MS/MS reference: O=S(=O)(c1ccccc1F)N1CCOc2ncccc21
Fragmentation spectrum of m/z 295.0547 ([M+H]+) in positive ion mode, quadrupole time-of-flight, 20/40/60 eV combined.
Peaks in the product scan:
Product m/z = 136.064 295.055 109.053 95.037 135.056 80.050 94.029 108.045 121.040 67.042 107.061
INTENSITY = 999 834 561 525 272 203 132 122 60 53 20
Ion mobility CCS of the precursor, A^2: 156.6
